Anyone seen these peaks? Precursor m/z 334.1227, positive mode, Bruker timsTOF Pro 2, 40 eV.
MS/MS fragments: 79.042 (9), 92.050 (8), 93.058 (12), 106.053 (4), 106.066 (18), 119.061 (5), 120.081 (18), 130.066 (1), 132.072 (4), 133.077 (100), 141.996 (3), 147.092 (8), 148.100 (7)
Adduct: [M+H]+
Neutral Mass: 333.1147
Formula: C16H19N3O3S
Precursor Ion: C16H20N3O3S+
Smiles: c1ccncc1CN(C1CC1)S(=O)(=O)c1ccc(OCC)nc1
Name: N-cyclopropyl-6-ethoxy-N-[(pyridin-3-yl)methyl]pyridine-3-sulfonamide
